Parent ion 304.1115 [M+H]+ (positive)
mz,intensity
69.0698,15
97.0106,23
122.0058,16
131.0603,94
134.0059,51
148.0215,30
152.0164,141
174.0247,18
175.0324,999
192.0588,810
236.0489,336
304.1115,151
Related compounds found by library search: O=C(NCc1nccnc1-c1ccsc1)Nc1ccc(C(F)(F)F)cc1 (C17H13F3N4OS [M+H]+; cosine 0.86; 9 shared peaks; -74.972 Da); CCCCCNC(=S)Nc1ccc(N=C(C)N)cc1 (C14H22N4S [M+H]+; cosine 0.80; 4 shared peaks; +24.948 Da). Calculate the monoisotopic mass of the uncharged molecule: 303.1041. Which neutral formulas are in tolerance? C15H17N3O2S (+0.2 ppm), C7H19ClFN7OS (-0.7 ppm), C11H20ClF2NO4 (-2.2 ppm), C10H20F3N3S2 (-2.8 ppm); 21 CHNOPSFCl formulas within 5 ppm. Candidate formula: C15H17N3O2S. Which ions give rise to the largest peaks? 236.0489 C10H10N3O2S+; 192.0588 C9H10N3S+; 175.0324 C9H7N2S+. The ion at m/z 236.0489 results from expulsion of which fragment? C5H8. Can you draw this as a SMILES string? O=C(NCc1nccnc1-c1ccsc1)OC1CCCC1. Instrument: Orbitrap ID-X. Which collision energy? stepped or merged NCE 15/20/60.
